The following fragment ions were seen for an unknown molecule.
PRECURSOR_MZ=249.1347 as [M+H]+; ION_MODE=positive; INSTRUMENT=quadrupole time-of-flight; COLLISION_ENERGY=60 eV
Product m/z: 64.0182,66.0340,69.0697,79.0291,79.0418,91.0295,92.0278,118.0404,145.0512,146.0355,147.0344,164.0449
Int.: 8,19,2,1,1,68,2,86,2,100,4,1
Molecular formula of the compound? C12H16N4O2
Annotated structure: CC(O)C(C)(C)NC(=O)c1cn2cccnc2n1
Identity: N-(3-hydroxy-2-methylbutan-2-yl)imidazo[1,2-a]pyrimidine-2-carboxamide
